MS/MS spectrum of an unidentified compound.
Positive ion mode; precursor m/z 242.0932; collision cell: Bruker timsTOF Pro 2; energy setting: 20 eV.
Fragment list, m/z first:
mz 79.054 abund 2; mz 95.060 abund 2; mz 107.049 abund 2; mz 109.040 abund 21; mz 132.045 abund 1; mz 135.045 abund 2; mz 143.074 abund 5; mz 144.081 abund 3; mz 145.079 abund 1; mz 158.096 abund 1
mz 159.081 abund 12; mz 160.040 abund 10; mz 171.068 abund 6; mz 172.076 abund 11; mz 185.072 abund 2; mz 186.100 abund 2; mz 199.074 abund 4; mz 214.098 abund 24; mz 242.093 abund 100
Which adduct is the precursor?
[M+H-NH3]+
Formula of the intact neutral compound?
C13H14N4O2
Which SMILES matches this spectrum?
Cc1ccc(C(N)=O)cc1NC(=O)c1ccnn1C
Structure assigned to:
N-(5-carbamoyl-2-methylphenyl)-1-methyl-1H-pyrazole-5-carboxamide
